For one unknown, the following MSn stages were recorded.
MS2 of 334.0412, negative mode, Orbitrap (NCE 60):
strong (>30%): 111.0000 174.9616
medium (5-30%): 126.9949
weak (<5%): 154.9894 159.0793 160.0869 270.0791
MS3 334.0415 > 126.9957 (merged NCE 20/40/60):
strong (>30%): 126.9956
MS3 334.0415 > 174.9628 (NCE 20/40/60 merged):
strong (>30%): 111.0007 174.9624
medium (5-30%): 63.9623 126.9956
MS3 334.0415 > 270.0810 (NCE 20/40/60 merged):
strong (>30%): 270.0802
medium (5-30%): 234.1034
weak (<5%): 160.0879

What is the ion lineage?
C15H13ClN3O2S- -(C9H9N3)-> C6H4ClO2S-
What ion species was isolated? [M-H]-
Molecular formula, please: C15H14ClN3O2S
Which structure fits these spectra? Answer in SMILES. Cc1cc2nc(NS(=O)(=O)c3ccc(Cl)cc3)[nH]c2cc1C
